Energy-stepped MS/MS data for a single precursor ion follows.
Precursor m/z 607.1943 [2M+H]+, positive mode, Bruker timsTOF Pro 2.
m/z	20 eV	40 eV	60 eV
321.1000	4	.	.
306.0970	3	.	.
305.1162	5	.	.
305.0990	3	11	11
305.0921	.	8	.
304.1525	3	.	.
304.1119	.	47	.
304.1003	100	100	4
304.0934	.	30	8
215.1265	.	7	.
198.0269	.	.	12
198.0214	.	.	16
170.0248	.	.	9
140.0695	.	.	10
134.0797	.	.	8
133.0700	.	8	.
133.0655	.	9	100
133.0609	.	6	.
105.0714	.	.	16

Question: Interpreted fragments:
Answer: 304.1003 C16H18NO3S+, 198.0214 C8H8NO3S+
Question: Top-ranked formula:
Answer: C16H17NO3S
Question: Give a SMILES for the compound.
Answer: c1cc(CC)ccc1C(=O)Nc1cccc(S(C)(=O)=O)c1
